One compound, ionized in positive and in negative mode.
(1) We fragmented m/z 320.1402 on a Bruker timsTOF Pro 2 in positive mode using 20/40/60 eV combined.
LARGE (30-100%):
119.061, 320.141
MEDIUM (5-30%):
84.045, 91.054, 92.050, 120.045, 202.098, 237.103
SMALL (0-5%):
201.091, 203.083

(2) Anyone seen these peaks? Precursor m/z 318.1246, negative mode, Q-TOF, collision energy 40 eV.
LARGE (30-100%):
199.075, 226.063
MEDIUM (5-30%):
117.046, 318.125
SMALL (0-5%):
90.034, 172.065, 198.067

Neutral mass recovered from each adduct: 319.1329 from 320.1402 as [M+H]+; 319.1319 from 318.1246 as [M-H]-.
Formula: C19H17N3O2
Fragments: from the [M+H]+ precursor, 202.098 C11H12N3O+, 120.045 C7H6NO+, 92.050 C6H6N+, 91.054 C7H7+
Smiles: Cc1cc(=O)[nH]c(-c2ccc(NC(=O)Cc3ccccc3)cc2)n1
Name: N-[4-(4-methyl-6-oxo-1,6-dihydropyrimidin-2-yl)phenyl]-2-phenylacetamide
